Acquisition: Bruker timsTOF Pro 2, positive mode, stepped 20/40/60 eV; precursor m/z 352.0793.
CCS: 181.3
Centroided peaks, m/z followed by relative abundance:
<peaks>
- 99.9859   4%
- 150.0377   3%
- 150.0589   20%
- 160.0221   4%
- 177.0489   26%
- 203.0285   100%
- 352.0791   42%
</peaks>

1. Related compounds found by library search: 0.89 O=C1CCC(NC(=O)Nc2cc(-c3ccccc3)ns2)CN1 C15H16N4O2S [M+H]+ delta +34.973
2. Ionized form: [M+H]+
3. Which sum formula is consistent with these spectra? C15H17N3O3S2
4. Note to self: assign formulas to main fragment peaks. 203.0285 C10H7N2OS+; 177.0489 C9H9N2S+; 160.0221 C9H6NS+; 150.0589 C5H12NO2S+; 99.9859 C3H2NOS+
5. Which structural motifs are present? sulfone, urea, benzene ring
6. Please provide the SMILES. CS(=O)(=O)C1(CNC(=O)Nc2cc(-c3ccccc3)ns2)CC1
7. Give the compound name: 3-[(1-methanesulfonylcyclopropyl)methyl]-1-(3-phenyl-1,2-thiazol-5-yl)urea
